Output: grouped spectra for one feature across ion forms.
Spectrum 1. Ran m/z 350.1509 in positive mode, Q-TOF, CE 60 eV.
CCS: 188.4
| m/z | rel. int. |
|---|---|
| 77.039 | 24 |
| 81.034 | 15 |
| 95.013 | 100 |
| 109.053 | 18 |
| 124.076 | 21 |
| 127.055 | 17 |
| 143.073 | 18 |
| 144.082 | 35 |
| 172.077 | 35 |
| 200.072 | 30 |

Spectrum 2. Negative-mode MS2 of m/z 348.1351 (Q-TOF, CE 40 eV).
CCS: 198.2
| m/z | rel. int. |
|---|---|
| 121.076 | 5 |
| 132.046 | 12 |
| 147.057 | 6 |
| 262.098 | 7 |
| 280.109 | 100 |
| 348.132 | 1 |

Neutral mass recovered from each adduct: 349.1436 from 350.1509 as [M+H]+; 349.1424 from 348.1351 as [M-H]-.
{"formula": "C20H19N3O3", "fragments": "from the [M+H]+ precursor, 200.072 C12H10NO2+, 172.077 C11H10NO+, 144.082 C10H10N+, 95.013 C5H3O2+, 77.039 C6H5+", "smiles": "CCc1cnccc1NC(=O)c1ccc(C)c(NC(=O)c2ccco2)c1"}
